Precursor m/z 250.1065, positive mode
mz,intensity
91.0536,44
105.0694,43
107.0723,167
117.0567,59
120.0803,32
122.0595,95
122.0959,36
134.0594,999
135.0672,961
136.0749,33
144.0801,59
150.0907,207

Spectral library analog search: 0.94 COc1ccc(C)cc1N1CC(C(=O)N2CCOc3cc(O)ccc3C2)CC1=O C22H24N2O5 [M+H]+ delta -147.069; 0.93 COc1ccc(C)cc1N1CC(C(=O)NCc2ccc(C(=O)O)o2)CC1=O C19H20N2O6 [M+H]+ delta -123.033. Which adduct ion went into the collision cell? [M+H]+. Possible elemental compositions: C8H15F4NO3 (+1.7 ppm), C11H17F2NOS (-2.7 ppm), C13H15NO4 (-3.6 ppm); 6 CHNOPSFCl formulas within 5 ppm. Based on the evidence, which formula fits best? C13H15NO4. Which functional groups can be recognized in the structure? carboxylic acid, lactam, methoxy, benzene ring. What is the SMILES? COc1ccc(C)cc1N1CC(C(=O)O)CC1=O. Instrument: Orbitrap ID-X. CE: 60% (normalized).
